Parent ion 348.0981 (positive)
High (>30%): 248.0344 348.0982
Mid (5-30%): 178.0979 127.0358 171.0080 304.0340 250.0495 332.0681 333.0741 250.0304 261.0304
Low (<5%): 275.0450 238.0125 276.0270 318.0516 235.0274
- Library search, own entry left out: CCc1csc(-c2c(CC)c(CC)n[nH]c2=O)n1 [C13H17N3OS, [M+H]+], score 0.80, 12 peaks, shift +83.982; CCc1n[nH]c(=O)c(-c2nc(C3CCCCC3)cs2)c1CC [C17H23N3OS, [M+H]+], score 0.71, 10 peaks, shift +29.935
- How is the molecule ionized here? [M+H]+
- What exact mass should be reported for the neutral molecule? 347.0904
- Which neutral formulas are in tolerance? C11H14F5N3O4 (+1.1 ppm), C17H15F2N3OS (+1.3 ppm), C20H14FN3S (+4.5 ppm), C22H15ClFN (+9.0 ppm), C15H17N5OS2 (+9.7 ppm); 90 CHNOPSFCl formulas within 10 ppm
- Which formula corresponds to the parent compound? C17H15F2N3OS
- Rings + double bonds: 11
- What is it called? 4-[4-(2,5-difluorophenyl)-1,3-thiazol-2-yl]-5,6-diethyl-2,3-dihydropyridazin-3-one
- Structure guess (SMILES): CCc1n[nH]c(=O)c(-c2nc(-c3cc(F)ccc3F)cs2)c1CC
- Instrument: Bruker timsTOF Pro 2
- Collision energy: 40 eV
- CCS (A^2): 174.6
